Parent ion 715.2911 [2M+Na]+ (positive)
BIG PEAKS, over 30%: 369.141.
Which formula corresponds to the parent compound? C16H21F3N2O3
Ion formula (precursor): C32H42F6N4NaO6+
Instrument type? Bruker timsTOF Pro 2
Which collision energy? 20 eV
CCS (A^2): 246.0
